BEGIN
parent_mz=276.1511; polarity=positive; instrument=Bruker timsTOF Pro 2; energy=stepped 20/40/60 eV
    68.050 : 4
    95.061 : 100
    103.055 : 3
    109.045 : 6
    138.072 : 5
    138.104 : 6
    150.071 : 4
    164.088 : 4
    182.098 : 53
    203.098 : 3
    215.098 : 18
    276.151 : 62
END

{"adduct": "[M+H]+", "formula": "C15H18FN3O", "smiles": "c1cccc(C2CN(Cc3n[nH]cc3C)CCO2)c1F"}
